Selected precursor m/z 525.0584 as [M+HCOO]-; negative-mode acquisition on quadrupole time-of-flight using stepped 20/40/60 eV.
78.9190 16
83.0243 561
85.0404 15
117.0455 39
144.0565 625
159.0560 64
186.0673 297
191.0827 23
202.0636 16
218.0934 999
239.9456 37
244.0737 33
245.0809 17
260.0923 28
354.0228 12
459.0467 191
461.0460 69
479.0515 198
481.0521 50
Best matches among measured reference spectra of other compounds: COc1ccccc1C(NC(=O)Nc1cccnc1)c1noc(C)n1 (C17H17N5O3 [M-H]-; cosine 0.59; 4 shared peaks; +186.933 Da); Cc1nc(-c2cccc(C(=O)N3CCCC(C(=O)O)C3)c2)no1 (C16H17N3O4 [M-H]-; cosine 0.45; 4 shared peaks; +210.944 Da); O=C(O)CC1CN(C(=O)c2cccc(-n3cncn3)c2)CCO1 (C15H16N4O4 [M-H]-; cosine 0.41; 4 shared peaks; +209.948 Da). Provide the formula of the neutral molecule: C20H19BrF2N4O3. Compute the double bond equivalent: 12. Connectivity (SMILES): COc1ccccc1C(NC(=O)NC(c1ccc(Br)cc1)C(F)F)c1noc(C)n1.
